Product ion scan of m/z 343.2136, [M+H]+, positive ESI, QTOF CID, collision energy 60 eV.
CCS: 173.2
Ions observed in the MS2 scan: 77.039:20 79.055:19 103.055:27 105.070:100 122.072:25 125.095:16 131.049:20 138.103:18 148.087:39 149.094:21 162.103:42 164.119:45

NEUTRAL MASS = 342.2056
PRECURSOR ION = C19H27N4O2+
FRAGMENTS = 164.119 C9H14N3+, 162.103 C9H12N3+, 148.087 C8H10N3+, 105.070 C8H9+, 103.055 C8H7+
DIAGNOSTIC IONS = 77.039 = phenyl
FORMULA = C19H26N4O2
RDBE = 9
GROUPS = amide; methoxy; benzene ring
SMILES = C(C)(C)c1nc2n(n1)CC(NC(=O)Cc1cccc(COC)c1)CC2
NAME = 2-[3-(methoxymethyl)phenyl]-N-[2-(propan-2-yl)-5H,6H,7H,8H-[1,2,4]triazolo[1,5-a]pyridin-6-yl]acetamide
